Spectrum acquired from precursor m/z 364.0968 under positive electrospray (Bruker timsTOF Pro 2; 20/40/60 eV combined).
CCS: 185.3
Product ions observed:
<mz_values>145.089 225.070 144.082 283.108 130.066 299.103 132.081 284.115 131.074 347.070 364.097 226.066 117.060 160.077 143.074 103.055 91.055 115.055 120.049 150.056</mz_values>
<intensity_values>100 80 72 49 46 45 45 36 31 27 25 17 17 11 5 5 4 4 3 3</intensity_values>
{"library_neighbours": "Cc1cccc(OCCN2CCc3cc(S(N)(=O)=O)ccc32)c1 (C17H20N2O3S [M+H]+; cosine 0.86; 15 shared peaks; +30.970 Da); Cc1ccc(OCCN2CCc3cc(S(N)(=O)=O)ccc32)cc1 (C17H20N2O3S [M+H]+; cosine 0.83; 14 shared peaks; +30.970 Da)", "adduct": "[M+H]+", "formula": "C16H17N3O5S", "rdbe": "10", "groups": "aniline nitrogen; nitro; sulfonamide; benzene ring", "smiles": "NS(=O)(=O)c1ccc2c(c1)CCN2CCOc1ccccc1[N+](=O)[O-]"}
